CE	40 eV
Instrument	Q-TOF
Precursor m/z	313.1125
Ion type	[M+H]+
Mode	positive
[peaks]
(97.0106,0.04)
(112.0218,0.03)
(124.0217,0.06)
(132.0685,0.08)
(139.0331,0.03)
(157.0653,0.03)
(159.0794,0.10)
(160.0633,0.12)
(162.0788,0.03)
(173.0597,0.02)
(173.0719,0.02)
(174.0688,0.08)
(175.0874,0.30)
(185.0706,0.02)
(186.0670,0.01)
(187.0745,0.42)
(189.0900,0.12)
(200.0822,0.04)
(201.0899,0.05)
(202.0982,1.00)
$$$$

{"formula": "C16H16N4OS", "smiles": "COc1ccc2nc(N3CCc4ncsc4C3)c(C)nc2c1"}
